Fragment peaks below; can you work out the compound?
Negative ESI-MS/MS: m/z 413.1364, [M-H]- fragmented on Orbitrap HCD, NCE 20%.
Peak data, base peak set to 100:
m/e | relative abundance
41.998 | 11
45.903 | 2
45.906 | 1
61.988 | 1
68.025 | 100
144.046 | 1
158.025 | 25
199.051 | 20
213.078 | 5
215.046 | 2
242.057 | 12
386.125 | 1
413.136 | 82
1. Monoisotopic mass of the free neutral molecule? 414.1440
2. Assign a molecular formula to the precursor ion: C22H17N6O3-
3. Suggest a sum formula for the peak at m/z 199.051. C11H7N2O2-
4. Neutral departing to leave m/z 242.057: C10H9N3
5. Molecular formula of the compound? C22H18N6O3
6. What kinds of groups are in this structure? amide; benzene ring; pyridine; furan
7. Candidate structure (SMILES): Cc1noc2nc(-c3ccco3)cc(C(=O)NCc3ccccc3Cn3cncn3)c12
